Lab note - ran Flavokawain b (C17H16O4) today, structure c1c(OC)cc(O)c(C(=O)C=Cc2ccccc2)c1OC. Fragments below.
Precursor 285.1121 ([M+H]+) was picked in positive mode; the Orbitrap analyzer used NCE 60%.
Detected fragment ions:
intense [30-100%] | 181.049
moderate [5-30%] | 166.026,138.031,131.049,125.060,103.054,95.049
faint [0-5%] | 151.039,123.044,111.044,110.036,95.013,93.033,91.054,80.025,79.054,65.038,53.039
